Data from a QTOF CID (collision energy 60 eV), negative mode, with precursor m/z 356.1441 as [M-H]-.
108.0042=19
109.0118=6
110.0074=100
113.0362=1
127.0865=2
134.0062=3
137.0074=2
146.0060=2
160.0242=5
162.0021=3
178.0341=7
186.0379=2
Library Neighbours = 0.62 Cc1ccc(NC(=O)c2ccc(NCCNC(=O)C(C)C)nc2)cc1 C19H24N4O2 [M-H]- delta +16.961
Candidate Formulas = C19H23N3O2S (+0.8 ppm), C15H26ClF2NO4 (-1.3 ppm), C17H28NO3PS (-3.8 ppm); 66 CHNOPSFCl formulas within 10 ppm
Formula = C19H23N3O2S
Fragments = 178.0341 C9H8NOS-; 110.0074 C5H4NS-; 108.0042 C6H4S-
Smiles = CC(NC(=O)c1ccc(Sc2ccccn2)cc1)C(=O)NC(C)(C)C
